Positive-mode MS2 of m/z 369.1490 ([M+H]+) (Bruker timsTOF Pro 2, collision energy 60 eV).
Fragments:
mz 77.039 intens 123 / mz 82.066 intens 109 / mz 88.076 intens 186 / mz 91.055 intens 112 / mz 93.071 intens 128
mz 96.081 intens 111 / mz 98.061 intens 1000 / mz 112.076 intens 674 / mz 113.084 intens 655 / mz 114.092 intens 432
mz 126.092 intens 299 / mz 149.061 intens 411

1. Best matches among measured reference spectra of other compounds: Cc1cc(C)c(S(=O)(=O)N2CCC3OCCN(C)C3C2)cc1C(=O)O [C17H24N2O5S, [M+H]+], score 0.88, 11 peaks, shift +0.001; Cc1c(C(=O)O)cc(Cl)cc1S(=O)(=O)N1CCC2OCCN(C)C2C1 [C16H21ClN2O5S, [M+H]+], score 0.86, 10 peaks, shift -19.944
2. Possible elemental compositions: C15H29O6PS (-1.4 ppm), C17H30ClFOS2 (+1.8 ppm), C17H24N2O5S (+3.1 ppm), C14H22F2N2O7 (+6.0 ppm), C14H25F5O3S (-7.4 ppm); 95 CHNOPSFCl formulas within 10 ppm
3. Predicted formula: C17H24N2O5S
4. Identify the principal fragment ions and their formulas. 149.061 C9H9O2+; 126.092 C7H12NO+; 114.092 C6H12NO+; 113.084 C6H11NO+; 112.076 C6H10NO+; 98.061 C5H8NO+; 93.071 C7H9+; 88.076 C4H10NO+
5. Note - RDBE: 7
6. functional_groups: carboxylic acid, tertiary amine, sulfonamide, benzene ring, piperidine, morpholine
7. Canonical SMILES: Cc1cc(S(=O)(=O)N2CCC3OCCN(C)C3C2)cc(C(=O)O)c1C
